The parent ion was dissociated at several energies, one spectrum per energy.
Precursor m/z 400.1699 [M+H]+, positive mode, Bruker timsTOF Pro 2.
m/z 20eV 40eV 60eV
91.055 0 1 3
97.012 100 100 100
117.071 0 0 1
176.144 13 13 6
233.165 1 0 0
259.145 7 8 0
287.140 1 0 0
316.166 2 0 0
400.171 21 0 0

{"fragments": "176.144 C12H18N+, 97.012 C5H5S+", "formula": "C21H25N3O3S", "smiles": "O=C(NCC(=O)N1CCC(Cc2ccccc2)CC1)C(=O)NCc1cccs1"}
